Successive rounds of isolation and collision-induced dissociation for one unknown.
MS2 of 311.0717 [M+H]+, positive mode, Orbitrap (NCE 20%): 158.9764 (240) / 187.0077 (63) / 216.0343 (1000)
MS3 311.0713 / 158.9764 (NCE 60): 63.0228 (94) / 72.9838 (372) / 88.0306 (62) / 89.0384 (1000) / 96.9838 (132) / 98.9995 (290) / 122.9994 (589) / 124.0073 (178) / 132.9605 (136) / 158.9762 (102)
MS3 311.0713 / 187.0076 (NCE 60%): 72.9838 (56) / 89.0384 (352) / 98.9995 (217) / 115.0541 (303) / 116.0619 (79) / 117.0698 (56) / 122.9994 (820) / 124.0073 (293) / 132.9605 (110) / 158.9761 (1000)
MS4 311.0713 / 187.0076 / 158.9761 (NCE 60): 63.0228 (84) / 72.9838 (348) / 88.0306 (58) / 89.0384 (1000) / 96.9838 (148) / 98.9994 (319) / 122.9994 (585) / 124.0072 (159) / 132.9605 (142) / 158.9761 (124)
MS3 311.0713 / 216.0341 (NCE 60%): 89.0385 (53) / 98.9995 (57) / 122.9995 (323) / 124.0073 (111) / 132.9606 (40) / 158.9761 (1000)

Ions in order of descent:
C15H17Cl2N2O+, minus C8H12N2O gives C7H5Cl2+
C15H17Cl2N2O+, minus C6H8N2O gives C9H9Cl2+, minus C2H4 gives C7H5Cl2+
C15H17Cl2N2O+, minus C5H5NO gives C10H12Cl2N+
1. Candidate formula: C15H16Cl2N2O
2. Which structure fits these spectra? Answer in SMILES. CC(CNCc1ccc(Cl)c(Cl)c1)Oc1ccccn1
